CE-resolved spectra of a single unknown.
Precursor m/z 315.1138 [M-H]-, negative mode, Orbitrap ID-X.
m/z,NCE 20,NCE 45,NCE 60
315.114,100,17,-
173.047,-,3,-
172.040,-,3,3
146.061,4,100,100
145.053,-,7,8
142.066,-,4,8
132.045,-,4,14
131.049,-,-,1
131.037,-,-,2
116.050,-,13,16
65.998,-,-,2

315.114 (C20H15N2O2-) rules the low-energy spectrum, and 146.061 (C9H8NO-) rules the high-energy one.
FRAGMENTS: 146.061 C9H8NO-; 132.045 C8H6NO-; 116.050 C8H6N-
FORMULA: C20H16N2O2
SMILES: Cc1ccc2onc(CC(=O)Nc3ccc4ccccc4c3)c2c1
